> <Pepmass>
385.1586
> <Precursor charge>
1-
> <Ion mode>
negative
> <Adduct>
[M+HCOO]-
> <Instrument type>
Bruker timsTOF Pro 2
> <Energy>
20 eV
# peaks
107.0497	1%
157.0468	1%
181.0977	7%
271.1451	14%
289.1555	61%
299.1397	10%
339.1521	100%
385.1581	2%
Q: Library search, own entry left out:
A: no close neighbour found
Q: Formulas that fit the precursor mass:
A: C17H22F2N2O3 (+1.6 ppm), C22H25ClO (+3.0 ppm), C17H25FN2O2S (-4.9 ppm), C25H21F (-6.9 ppm), C15H30FO3PS (-9.8 ppm); 45 CHNOPSFCl formulas within 10 ppm
Q: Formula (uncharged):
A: C17H22F2N2O3
Q: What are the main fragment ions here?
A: 339.1521 C17H21F2N2O3-, 289.1555 C16H21N2O3-, 271.1451 C16H19N2O2-
Q: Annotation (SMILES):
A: O=C(Cc1ccccc1OC(F)F)NCCNC(=O)C1CCCC1
Q: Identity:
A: N-[2-(cyclopentylformamido)ethyl]-2-[2-(difluoromethoxy)phenyl]acetamide
